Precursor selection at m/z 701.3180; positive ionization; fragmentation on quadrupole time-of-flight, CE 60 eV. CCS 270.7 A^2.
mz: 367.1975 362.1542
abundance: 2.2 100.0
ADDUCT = [2M+Na]+
FORMULA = C18H23F2NO3
